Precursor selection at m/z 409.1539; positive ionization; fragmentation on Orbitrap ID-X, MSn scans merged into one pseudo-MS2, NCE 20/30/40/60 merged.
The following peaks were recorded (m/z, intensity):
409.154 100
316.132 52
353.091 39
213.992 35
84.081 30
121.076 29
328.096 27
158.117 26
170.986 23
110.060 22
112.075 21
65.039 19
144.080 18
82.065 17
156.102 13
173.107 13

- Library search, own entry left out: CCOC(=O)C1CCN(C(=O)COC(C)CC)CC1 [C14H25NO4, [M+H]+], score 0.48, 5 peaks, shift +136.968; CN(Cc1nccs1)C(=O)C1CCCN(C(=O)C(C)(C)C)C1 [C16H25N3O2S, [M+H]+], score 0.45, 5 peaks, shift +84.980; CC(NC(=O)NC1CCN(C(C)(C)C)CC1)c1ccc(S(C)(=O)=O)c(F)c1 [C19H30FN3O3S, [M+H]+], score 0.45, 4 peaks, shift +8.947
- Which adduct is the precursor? [M+H]+
- Formula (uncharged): C18H24N4O5S
- SMILES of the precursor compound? CCCCn1c(=O)[nH]c2c(C(=O)N3CCC(C(=O)OCC)CC3)snc2c1=O
